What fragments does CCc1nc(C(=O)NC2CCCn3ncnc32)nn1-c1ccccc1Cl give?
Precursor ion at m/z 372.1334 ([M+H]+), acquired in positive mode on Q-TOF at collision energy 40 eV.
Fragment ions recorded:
Peak;m/z;Intensity
1;122.072;100
2;151.006;9
3;179.001;3
4;208.064;5
5;233.059;3
6;234.043;99
7;251.070;8
8;252.056;9
